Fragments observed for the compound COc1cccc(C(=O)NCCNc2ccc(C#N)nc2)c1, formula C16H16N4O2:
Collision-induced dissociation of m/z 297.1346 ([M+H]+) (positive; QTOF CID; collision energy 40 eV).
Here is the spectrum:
# over 30%
135.0447, 107.0496, 77.0387
# 5 to 30%
178.0870, 92.0259
# up to 5%
79.0542
CCS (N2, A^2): 179.7
